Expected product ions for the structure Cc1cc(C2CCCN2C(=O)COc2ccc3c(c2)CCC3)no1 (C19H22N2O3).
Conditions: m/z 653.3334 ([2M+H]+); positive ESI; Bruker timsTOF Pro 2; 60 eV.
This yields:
strong (>30%): 147.081 [C10H11O+] 151.086 [C8H11N2O+] 165.102 [C9H13N2O+] 216.140 [C14H18NO+]
medium (5-30%): 70.065 [C4H8N+] 91.055 [C7H7+] 94.065 [C6H8N+] 119.086 [C9H11+] 133.078 [C8H9N2+] 136.075 148.078 [C9H10NO+] 149.085 [C9H11NO+] 152.071 153.104 [C8H13N2O+] 193.101 327.172 [C19H23N2O3+]
